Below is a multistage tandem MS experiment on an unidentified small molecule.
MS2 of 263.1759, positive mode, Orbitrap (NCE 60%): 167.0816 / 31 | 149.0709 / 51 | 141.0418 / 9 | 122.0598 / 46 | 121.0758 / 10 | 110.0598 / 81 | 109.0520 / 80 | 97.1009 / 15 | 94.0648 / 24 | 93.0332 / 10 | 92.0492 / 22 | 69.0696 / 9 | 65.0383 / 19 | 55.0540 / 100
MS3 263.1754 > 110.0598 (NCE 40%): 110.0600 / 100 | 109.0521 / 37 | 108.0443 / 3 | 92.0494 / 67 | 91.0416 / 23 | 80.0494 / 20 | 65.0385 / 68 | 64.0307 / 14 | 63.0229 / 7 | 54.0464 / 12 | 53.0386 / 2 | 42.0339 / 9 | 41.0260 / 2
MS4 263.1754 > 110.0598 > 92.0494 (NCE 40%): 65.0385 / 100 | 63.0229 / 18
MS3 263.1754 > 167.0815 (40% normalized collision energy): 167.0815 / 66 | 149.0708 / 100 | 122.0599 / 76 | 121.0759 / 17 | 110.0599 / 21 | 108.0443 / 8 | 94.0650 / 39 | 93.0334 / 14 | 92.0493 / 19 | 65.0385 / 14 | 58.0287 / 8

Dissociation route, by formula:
C15H23N2O2+ -(C9H15NO)-> C6H8NO+ -(H2O)-> C6H6N+
C15H23N2O2+ -(C7H12)-> C8H11N2O2+
The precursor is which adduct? [M+H]+. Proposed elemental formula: C15H22N2O2. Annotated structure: Cc1cc(C(=O)N(C)CC2CCCCC2)cc(=O)[nH]1.
